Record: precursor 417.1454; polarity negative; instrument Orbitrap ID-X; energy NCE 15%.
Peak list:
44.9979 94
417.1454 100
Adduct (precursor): [M+Cl]-. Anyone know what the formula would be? C19H22N6O3. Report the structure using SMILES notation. Cn1c(N2CCC(NC(=O)Cc3cn4ccccc4n3)C2)cc(=O)n(C)c1=O.
